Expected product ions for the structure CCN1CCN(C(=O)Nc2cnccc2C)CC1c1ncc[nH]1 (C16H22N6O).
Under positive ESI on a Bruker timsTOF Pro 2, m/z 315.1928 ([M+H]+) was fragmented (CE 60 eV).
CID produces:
80.0501 | 6 C5H6N+
83.0610 | 6 C4H7N2+
84.0686 | 14 C4H8N2+
84.0815 | 17 C5H10N+
92.0499 | 2 C6H6N+
107.0610 | 42 C6H7N2+
111.0920 | 3 C6H11N2+
113.1080 | 28 C6H13N2+
135.0562 | 100 C7H7N2O+
